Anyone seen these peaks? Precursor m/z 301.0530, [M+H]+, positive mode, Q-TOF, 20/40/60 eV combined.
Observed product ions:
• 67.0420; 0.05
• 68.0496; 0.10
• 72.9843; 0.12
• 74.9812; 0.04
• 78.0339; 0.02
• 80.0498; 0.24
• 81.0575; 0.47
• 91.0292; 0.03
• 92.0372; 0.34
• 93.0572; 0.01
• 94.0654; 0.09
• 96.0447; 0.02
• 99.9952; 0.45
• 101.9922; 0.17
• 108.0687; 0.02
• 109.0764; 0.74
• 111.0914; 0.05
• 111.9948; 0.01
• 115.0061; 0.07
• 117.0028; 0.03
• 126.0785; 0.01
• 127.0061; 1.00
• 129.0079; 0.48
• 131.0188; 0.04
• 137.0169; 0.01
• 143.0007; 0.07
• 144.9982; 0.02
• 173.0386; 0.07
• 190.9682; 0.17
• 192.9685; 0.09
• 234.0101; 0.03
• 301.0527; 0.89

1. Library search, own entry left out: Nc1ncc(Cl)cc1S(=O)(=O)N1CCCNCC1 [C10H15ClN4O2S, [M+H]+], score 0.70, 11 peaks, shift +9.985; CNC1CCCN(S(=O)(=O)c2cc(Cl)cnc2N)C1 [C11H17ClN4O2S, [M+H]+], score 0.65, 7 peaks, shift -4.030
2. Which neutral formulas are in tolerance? C11H13ClN4O2S (+3.2 ppm), C7H12F4O8 (-3.7 ppm), C8H11ClF2N4O4 (+6.8 ppm), C9H17O7PS (+8.2 ppm); 66 CHNOPSFCl formulas within 10 ppm
3. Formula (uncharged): C11H13ClN4O2S
4. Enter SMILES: Nc1ncc(Cl)cc1S(=O)(=O)NCCn1cccc1
